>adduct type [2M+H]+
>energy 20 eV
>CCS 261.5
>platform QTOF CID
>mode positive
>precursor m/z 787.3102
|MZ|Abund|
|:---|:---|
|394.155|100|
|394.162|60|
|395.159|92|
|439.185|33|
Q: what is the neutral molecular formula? C22H23N3O2S.
